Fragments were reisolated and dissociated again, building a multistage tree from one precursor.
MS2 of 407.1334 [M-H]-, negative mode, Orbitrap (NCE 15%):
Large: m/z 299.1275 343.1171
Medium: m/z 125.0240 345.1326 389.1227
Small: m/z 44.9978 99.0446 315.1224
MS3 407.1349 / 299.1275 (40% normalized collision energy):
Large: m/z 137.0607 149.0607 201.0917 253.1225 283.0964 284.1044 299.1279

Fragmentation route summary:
C20H23O9-, minus C2H4O5 gives C18H19O4-
Q: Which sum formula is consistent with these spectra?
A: C20H24O9
Q: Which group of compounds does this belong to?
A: Lipids and lipid-like molecules > Prenol lipids > Terpene lactones
Q: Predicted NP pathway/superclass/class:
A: Terpenoids; Triterpenoids
Q: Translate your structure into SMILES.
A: C1OC2(O)C(O)C(=C)C3(O)C(O)C(=O)OC4CC5C(C)=CC(=O)C(O)C5(C)C2C143
Q: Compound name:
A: Eurycomanone
